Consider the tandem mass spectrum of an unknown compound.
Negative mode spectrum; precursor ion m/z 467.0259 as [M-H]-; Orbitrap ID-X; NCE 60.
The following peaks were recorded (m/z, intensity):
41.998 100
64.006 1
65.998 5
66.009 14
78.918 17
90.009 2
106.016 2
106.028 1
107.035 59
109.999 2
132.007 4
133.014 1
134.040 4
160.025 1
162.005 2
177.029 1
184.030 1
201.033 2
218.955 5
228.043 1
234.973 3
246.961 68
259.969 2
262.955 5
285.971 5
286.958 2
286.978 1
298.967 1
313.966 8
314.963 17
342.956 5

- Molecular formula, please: C20H14BrFN6O2
- Best-matching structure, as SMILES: Cn1c(=O)[nH]c(=O)c2c1n1c(-c3ccc(Br)cc3)nnc1n2Cc1ccc(F)cc1
